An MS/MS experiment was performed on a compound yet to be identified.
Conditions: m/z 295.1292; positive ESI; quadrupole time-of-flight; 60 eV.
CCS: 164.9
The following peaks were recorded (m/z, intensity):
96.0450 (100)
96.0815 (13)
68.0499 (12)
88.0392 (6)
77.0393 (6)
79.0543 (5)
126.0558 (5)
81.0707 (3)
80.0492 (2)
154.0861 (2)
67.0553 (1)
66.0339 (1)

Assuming [M+H]+, subtracting the adduct gives 295.1292 - 1.0073 = 294.1219 Da for the neutral.
Of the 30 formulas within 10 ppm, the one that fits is C14H18N2O5 (+1.2 ppm, RDBE 7).
Formulas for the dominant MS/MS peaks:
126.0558 C6H8NO2+, loss of C8H11NO3
96.0815 C6H10N+, loss of C8H9NO5
96.0450 C5H6NO+, loss of C9H13NO4
88.0392 C3H6NO2+, loss of C11H13NO3
79.0543 C6H7+, loss of C8H12N2O5
77.0393 C6H5+, loss of C8H14N2O5
68.0499 C4H6N+, loss of C10H13NO5
Rough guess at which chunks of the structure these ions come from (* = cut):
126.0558 *COCc1cc(C)on1
96.0815 *C1C2CCC(C2)N1*
96.0450 *Cc1cc(C)on1
The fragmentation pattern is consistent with Cc1cc(COCC(=O)N2C3CCC(C3)C2C(=O)O)no1, formula C14H18N2O5.
